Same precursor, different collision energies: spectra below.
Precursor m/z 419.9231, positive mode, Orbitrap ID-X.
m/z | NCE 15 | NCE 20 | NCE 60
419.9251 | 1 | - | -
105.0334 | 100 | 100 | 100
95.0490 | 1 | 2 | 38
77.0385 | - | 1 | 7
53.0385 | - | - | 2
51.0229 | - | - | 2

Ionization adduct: [M+H]+. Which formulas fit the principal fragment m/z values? 105.0334 C7H5O+; 95.0490 C6H7O+. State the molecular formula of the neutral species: C17H11Br2NO2. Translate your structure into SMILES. Brc1cc(Br)c2ccc(C)nc2c1OC(=O)c1ccccc1. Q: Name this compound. Broxaldine.
